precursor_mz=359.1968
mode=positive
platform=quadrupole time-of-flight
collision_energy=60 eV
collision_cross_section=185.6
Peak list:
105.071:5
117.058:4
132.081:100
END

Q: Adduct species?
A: [M+H]+
Q: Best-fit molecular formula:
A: C20H26N2O4
Q: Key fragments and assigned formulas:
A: 132.081 C9H10N+; 117.058 C8H7N+; 105.071 C8H9+
Q: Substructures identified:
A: carboxylic acid; amide; benzene ring
Q: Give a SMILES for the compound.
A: CC(=O)N1CCc2ccccc2C1CC(=O)NC1(C(=O)O)CCCCC1
